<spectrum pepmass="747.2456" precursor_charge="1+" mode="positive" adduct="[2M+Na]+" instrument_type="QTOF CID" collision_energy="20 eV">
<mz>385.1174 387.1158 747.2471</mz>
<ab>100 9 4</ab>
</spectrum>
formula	C16H21F3N2O2S
